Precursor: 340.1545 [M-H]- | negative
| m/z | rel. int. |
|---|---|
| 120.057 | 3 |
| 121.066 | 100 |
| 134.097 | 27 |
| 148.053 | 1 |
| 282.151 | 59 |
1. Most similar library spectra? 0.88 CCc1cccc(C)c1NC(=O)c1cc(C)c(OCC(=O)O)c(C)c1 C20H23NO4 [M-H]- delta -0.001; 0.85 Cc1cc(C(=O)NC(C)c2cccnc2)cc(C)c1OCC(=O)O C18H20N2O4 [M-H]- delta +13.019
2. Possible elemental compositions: C20H23NO4 (-2.7 ppm), C13H28NO7P (+4.2 ppm), C8H20F5N7O2 (+5.6 ppm), C13H20F5N5 (-6.2 ppm), C10H21F6N5O (-9.5 ppm); 42 CHNOPSFCl formulas within 10 ppm
3. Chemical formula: C20H23NO4
4. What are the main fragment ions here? 282.151 C18H20NO2-, 134.097 C9H12N-, 121.066 C8H9O-
5. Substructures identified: carboxylic acid; amide; benzene ring
6. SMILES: Cc1cc(C(=O)Nc2ccccc2C(C)C)cc(C)c1OCC(=O)O
7. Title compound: 2-(2,6-dimethyl-4-{[2-(propan-2-yl)phenyl]carbamoyl}phenoxy)acetic acid
8. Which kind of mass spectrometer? Bruker timsTOF Pro 2
9. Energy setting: 40 eV
10. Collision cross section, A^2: 196.3
